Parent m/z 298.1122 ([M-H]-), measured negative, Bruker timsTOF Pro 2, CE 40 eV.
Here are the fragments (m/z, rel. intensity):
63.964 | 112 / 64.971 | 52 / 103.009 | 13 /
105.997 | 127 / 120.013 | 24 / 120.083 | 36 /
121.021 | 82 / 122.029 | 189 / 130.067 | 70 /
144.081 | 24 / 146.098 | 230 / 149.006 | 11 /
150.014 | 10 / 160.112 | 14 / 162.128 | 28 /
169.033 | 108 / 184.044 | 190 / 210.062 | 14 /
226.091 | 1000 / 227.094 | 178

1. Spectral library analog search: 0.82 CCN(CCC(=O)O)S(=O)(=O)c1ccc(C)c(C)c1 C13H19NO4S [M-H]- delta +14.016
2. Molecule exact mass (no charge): 299.1191
3. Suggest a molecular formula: C14H21NO4S
4. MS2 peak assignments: 226.091 C11H16NO2S-; 184.044 C8H10NO2S-; 169.033 C8H9O2S-; 122.029 C3H8NO2S-; 121.021 C3H7NO2S-; 105.997 C2H4NO2S-; 64.971 HO2S-; 63.964 O2S-
5. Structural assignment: CCc1ccccc1S(=O)(=O)N(CCC(=O)O)C(C)C
